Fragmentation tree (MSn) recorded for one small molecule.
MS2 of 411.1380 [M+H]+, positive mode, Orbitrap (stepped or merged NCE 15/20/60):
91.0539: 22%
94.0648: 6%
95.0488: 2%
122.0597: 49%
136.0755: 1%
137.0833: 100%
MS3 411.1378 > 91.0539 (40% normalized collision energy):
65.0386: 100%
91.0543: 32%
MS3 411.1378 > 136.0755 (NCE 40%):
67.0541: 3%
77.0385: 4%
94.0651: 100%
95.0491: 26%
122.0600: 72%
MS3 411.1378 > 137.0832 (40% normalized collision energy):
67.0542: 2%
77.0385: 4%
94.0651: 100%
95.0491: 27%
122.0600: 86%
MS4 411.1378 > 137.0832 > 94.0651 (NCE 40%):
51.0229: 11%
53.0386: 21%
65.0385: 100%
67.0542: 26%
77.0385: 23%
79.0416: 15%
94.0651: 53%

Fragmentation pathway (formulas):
C22H23N2O4S+ -(C15H16N2O4S)-> C7H7+
C22H23N2O4S+ -(C14H13NO3S)-> C8H10NO+
C22H23N2O4S+ -(C14H12NO3S)-> C8H11NO+ -(C2H3O)-> C6H8N+
Formula	C22H22N2O4S
Smiles	c1cc(C(=O)NCc2ccccc2)ccc1S(=O)(=O)N(C)c1ccccc1OC
